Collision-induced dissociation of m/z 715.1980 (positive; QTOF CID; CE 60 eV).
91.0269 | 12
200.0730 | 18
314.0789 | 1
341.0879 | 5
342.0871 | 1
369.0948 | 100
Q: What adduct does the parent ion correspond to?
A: [2M+Na]+
Q: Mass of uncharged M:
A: 346.1041
Q: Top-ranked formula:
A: C17H13F3N4O
Q: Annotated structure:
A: C(c1ccccc1F)n1nnc(NC(=O)c2ccc(F)cc2F)c1C
